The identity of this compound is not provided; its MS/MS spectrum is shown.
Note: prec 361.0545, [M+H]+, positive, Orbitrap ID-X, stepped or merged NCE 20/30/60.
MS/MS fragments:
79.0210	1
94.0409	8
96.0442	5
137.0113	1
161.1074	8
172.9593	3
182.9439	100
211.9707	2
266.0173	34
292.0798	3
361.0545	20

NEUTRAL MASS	360.0473
FORMULA	C17H17BrN2O2
RDBE	10
GROUPS	amide, benzene ring, pyridine, pyrrolidine, aryl bromide
SMILES	O=C(c1ccccc1Br)N1CCC(COc2ccccn2)C1
